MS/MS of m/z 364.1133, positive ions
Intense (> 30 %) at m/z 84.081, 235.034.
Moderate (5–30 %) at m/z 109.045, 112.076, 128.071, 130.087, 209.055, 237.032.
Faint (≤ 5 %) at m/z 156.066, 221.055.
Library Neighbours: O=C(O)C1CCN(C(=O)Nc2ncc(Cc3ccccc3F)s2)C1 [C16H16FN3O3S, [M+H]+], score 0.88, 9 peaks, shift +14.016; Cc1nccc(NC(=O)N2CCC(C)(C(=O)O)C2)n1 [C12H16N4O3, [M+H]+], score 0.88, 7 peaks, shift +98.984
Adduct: [M+H]+
Neutral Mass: 363.1053
Candidate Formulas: C17H18FN3O3S (+2.0 ppm), C13H18FN3O8 (-4.9 ppm), C12H24F2NO5PS (-5.7 ppm); 109 CHNOPSFCl formulas within 10 ppm
Formula: C17H18FN3O3S
Rdbe: 10
Groups: carboxylic acid, urea, benzene ring, piperidine, thiazole, aryl fluoride
Smiles: O=C(O)C1CCCN(C(=O)Nc2ncc(Cc3ccc(F)cc3)s2)C1
Instrument: Bruker timsTOF Pro 2
Collision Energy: 40 eV
Ccs: 185.6
